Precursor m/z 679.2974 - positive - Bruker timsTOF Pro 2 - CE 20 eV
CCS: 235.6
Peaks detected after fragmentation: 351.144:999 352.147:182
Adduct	[2M+Na]+
Formula	C17H20N4O3
Fragments	351.144 C17H20N4NaO3+
